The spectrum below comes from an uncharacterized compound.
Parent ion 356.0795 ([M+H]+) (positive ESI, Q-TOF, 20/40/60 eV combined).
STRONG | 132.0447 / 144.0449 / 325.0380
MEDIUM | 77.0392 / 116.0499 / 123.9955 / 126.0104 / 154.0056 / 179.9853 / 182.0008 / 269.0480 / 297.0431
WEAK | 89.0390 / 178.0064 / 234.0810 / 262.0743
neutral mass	355.0724
precursor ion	C18H15ClN3O3+
fragments	325.0380 C17H10ClN2O3+, 269.0480 C15H10ClN2O+, 144.0449 C9H6NO+, 132.0447 C8H6NO+, 77.0392 C6H5+
neutral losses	CH5N (methylamine) to 325.0380
diagnostic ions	77.0392 = phenyl
formula	C18H14ClN3O3
rdbe	13
groups	amide, benzene ring, aryl chloride
smiles	CNC(=O)c1ccc(Cl)cc1NC(=O)c1cc(-c2ccccc2)no1
